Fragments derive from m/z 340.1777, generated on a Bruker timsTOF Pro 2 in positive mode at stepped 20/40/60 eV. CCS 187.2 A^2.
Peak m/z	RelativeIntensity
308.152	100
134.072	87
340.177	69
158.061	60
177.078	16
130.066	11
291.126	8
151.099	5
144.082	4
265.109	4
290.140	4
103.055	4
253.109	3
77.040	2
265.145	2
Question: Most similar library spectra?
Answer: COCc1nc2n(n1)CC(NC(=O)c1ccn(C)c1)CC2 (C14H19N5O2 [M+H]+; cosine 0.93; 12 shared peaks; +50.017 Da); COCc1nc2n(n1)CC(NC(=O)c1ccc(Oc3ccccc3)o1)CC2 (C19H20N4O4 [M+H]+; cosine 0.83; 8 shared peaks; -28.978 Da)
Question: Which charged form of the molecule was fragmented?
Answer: [M+H]+
Question: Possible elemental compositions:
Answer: C10H23ClFN9O (+1.8 ppm), C18H21N5O2 (+2.6 ppm), C16H20F3N5 (+9.9 ppm); 33 CHNOPSFCl formulas within 10 ppm
Question: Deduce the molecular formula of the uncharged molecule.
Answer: C18H21N5O2
Question: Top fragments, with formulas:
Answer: 308.152 C17H18N5O+; 291.126 C17H15N4O+; 265.109 C15H13N4O+; 177.078 C8H9N4O+; 158.061 C10H8NO+; 151.099 C7H11N4+; 134.072 C7H8N3+; 130.066 C9H8N+
Question: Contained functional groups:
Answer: amide; methoxy; benzene ring; indole
Question: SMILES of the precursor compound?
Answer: COCc1nc2n(n1)CC(NC(=O)c1c[nH]c3cc(C)ccc13)CC2
